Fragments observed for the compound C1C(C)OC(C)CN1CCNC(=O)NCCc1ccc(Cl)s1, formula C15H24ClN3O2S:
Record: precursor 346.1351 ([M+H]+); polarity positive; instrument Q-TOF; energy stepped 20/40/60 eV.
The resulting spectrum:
dominant:
144.988 [C6H6ClS+], 346.135 [C15H25ClN3O2S+], 231.036 [C9H12ClN2OS+], 159.150 [C8H19N2O+], 185.129 [C9H17N2O2+], 142.123 [C8H16NO+], 110.019 [C6H6S+]
Ion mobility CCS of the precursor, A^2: 175.1
